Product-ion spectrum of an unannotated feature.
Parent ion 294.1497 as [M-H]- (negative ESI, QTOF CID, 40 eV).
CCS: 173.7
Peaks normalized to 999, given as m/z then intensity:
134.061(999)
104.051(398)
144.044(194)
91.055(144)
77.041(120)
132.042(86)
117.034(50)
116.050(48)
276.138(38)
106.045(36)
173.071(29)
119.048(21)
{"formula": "C19H21NO2", "groups": "amide; alcohol; benzene ring", "smiles": "O=C(NCc1ccccc1CO)C1CCCc2ccccc21"}
